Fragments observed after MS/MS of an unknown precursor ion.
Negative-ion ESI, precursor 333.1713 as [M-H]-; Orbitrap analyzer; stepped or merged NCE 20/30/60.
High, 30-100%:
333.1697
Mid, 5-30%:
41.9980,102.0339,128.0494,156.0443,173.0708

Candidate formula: C20H22N4O. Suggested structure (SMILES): N#Cc1ccc(CCC(=O)NCC2CCCN2c2ccccn2)cc1.
